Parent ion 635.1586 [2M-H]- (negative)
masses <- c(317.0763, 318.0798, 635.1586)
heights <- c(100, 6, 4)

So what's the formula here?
C13H13F3N2O4
MS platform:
Bruker timsTOF Pro 2
Energy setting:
20 eV
Collision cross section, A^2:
234.3
